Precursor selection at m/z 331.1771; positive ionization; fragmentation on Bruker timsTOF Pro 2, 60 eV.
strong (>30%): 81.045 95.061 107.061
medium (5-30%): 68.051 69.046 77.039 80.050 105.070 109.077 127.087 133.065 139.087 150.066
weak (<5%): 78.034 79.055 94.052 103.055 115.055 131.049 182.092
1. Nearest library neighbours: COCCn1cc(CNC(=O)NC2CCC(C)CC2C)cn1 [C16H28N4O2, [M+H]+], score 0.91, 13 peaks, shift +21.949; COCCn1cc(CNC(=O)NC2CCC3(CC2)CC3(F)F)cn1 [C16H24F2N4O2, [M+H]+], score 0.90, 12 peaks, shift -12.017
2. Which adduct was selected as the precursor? [M+H]+
3. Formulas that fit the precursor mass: C17H22N4O3 (+1.9 ppm), C12H23ClN8O (+4.5 ppm), C11H27ClN4O5 (+8.6 ppm); 38 CHNOPSFCl formulas within 10 ppm
4. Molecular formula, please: C17H22N4O3
5. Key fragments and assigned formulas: 150.066 C7H8N3O+, 139.087 C7H11N2O+, 127.087 C6H11N2O+, 107.061 C6H7N2+, 105.070 C8H9+, 95.061 C5H7N2+, 81.045 C4H5N2+, 69.046 C3H5N2+
6. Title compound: 1-(3,4-dihydro-2H-1-benzopyran-3-yl)-3-{[1-(2-methoxyethyl)-1H-pyrazol-4-yl]methyl}urea
7. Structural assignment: COCCn1cc(CNC(=O)NC2COc3ccccc3C2)cn1
